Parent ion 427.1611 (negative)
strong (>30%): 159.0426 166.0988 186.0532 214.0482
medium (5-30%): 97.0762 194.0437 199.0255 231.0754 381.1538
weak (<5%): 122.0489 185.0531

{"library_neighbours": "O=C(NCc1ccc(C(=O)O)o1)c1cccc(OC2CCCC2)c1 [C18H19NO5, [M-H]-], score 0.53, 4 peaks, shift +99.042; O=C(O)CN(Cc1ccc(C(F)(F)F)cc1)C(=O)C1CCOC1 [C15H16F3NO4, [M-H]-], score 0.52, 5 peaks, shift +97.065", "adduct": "[M+HCOO]-", "formula": "C18H21F3N4O2", "fragments": "231.0754 C10H10F3N2O-; 214.0482 C10H7F3NO-; 186.0532 C9H7F3N-; 166.0988 C8H12N3O-; 159.0426 C8H6F3-", "groups": "urea, benzene ring, piperidine, trifluoromethyl", "smiles": "Cc1noc(C2CCN(C(=O)NCc3ccc(C(F)(F)F)cc3C)CC2)n1", "instrument": "Bruker timsTOF Pro 2", "collision_energy": "40 eV", "ccs": "204.5"}
